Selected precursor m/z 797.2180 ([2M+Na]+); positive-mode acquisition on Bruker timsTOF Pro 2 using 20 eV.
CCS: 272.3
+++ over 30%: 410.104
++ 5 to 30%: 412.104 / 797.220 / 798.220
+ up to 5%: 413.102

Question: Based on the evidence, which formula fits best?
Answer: C20H21NO5S
Question: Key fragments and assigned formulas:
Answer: 410.104 C20H21NNaO5S+
